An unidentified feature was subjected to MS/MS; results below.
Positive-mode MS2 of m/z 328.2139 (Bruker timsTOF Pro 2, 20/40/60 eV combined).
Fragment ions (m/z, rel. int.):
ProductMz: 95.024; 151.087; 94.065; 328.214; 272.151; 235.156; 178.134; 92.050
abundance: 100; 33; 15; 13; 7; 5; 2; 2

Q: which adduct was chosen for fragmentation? [M+H]+. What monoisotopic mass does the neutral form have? 327.2059. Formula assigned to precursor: C18H26N5O+. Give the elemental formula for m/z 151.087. C8H11N2O+. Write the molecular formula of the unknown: C18H25N5O. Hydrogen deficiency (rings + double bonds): 9. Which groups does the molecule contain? amide; tertiary amine; pyridine; piperazine; pyrazole. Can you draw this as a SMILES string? CC(C)(C)n1cc(C(=O)N2CCN(Cc3cccnc3)CC2)cn1. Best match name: 1-(1-tert-butyl-1H-pyrazole-4-carbonyl)-4-[(pyridin-3-yl)methyl]piperazine.
